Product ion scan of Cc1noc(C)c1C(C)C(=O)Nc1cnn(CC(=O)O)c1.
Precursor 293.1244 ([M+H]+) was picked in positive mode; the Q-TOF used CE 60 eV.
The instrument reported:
* m=82.0659 i=1.00 "C5H8N+"
* m=124.0767 i=0.15 "C7H10NO+"
* m=86.0245 i=0.15
* m=67.0426 i=0.13 "C4H5N+"
* m=110.0615 i=0.10 "C6H8NO+"
* m=96.0557 i=0.08 "C4H6N3+"
* m=80.0507 i=0.07 "C5H6N+"
Ion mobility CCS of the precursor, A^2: 161.2
